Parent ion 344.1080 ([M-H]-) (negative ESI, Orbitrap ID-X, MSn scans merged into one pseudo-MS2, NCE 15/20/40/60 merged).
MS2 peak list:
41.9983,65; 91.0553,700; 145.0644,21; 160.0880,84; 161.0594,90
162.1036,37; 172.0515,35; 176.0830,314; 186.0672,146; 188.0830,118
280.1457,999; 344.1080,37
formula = C17H19N3O3S
smiles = Cc1cc2c(cc1NC(=O)Cc1ccccc1)N(C)S(=O)(=O)N2C
